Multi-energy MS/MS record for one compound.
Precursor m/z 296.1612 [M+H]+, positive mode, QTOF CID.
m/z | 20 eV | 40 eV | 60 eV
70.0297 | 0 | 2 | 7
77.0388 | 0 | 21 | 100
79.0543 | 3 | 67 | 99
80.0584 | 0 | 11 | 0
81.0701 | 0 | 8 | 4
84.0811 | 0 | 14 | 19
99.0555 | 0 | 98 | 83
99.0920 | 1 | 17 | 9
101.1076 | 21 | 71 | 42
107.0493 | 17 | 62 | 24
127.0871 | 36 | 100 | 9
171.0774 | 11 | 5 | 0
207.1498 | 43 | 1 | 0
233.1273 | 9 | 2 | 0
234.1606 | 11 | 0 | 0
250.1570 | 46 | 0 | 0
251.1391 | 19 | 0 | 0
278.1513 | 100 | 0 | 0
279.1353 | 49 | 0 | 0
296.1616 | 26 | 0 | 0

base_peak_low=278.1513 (C14H20N3O3+); base_peak_high=77.0388 (C6H5+)
{"fragments": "279.1353 C14H19N2O4+; 278.1513 C14H20N3O3+; 251.1391 C13H19N2O3+; 250.1570 C13H20N3O2+; 234.1606 C13H20N3O+; 207.1498 C12H19N2O+; 127.0871 C6H11N2O+; 107.0493 C7H7O+", "formula": "C14H21N3O4", "smiles": "NC(=O)N1CCCN(C(=O)C2(C(=O)O)CC=CCC2)CC1"}
